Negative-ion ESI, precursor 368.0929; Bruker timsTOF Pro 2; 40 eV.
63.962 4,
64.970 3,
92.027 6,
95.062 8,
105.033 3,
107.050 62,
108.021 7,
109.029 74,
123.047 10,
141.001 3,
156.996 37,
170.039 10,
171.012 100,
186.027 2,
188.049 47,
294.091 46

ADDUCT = [M-H]-
NEUTRAL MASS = 369.0995
CANDIDATE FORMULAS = C15H19N3O6S (+2.0 ppm), C24H11N5 (-3.4 ppm), C10H20ClN7O4S (+4.3 ppm), C16H20NO7P (+6.6 ppm); 122 CHNOPSFCl formulas within 10 ppm
FORMULA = C15H19N3O6S
FRAGMENTS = 294.091 C13H16N3O3S-; 188.049 C6H10N3O2S-; 171.012 C7H7O3S-; 123.047 C7H7O2-; 107.050 C7H7O-
RDBE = 8
SMILES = COc1cc(S(=O)(=O)NCc2cc(C)nn2C)cc(C(=O)O)c1OC
